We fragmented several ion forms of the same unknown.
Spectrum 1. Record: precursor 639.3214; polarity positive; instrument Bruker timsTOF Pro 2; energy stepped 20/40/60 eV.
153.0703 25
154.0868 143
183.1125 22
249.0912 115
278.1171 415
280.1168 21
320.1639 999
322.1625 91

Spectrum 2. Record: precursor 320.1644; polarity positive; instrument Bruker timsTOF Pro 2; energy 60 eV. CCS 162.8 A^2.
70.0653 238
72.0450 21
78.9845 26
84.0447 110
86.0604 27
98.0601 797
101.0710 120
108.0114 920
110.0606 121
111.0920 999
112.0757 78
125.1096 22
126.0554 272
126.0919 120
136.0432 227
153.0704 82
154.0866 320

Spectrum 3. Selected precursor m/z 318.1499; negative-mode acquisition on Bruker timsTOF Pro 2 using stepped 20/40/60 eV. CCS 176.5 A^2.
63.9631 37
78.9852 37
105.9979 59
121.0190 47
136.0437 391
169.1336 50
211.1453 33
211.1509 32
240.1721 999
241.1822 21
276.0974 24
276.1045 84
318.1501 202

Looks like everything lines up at 319.1571 from 639.3214 as [2M+H]+, 319.1571 from 320.1644 as [M+H]+, 319.1572 from 318.1499 as [M-H]- neutral.
FORMULA	C13H25N3O4S
FRAGMENTS	from the [M-H]- precursor, 276.1045 C10H18N3O4S-, 240.1721 C12H22N3O2-, 169.1336 C9H17N2O-, 136.0437 C4H10NO2S-, 105.9979 C2H4NO2S-
SMILES	CC(C)N(CCCNC(=O)C1CCC(=O)NC1)S(C)(=O)=O
